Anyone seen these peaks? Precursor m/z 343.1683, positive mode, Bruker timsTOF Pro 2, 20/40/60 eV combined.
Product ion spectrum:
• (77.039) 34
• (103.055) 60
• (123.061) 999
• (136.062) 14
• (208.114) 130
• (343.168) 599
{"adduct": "[M+H]+", "formula": "C17H19FN6O", "precursor_ion": "C17H20FN6O+", "rdbe": "11", "smiles": "Cc1cc(F)ccc1CN(C)C(=O)CCn1cnc2c(N)ncnc21"}
